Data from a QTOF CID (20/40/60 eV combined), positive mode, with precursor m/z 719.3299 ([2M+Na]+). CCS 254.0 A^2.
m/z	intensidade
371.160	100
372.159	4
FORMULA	C16H21FN6O2
FRAGMENTS	371.160 C16H21FN6NaO2+
